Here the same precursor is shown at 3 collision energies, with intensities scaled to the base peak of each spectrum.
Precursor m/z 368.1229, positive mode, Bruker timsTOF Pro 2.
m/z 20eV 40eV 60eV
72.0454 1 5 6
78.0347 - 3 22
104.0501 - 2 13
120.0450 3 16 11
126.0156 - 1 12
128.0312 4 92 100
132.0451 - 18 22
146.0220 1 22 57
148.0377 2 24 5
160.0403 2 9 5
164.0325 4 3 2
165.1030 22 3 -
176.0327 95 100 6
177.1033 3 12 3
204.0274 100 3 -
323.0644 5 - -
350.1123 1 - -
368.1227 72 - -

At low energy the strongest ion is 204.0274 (C8H5F3NO2+), but at high energy 128.0312 (C6H4F2N+) outgrows it.
1. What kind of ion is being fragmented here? [M+H]+
2. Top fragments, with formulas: 204.0274 C8H5F3NO2+, 176.0327 C7H5F3NO+, 148.0377 C6H5F3N+, 146.0220 C6H3F3N+, 128.0312 C6H4F2N+
3. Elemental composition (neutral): C17H16F3N3O3
4. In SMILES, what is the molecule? CN(C)C(=O)c1ccc(NC(=O)COc2cccc(C(F)(F)F)n2)cc1
5. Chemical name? N,N-dimethyl-4-(2-{[6-(trifluoromethyl)pyridin-2-yl]oxy}acetamido)benzamide
